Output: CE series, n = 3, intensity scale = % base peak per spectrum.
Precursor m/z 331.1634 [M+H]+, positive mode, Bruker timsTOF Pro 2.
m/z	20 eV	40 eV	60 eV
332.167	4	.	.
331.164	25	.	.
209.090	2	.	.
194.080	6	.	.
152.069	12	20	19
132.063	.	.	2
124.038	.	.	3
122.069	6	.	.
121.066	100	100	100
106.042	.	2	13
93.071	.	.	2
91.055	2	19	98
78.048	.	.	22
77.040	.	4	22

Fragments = 152.069 C6H9F3N+
Formula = C16H21F3N2O2
Smiles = C1(C(F)(F)F)CCC(NCc2cccc(OC)c2)CN1C(C)=O
